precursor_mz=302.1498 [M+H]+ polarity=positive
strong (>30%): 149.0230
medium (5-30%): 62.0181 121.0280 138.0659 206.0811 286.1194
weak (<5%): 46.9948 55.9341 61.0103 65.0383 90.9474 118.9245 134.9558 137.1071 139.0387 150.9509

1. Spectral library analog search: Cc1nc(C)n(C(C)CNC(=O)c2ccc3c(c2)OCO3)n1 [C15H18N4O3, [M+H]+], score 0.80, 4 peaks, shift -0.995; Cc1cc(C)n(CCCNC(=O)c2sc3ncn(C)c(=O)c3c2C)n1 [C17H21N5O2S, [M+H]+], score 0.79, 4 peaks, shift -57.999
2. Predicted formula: C16H19N3O3
3. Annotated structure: Cc1cc(C)n(CC(C)NC(=O)c2ccc3c(c2)OCO3)n1
4. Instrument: Orbitrap ID-X
5. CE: 60% (normalized)
